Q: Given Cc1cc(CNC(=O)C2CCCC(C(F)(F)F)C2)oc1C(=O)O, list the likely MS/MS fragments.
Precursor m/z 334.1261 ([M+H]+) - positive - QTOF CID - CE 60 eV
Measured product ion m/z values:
high (over 30%):
65.0383 [C5H5+] 85.0451 [C5H6F+] 93.0343 109.0455 111.0446 111.0606 [C7H8F+] 131.0676 [C7H9F2+] 139.0387 [C7H7O3+]
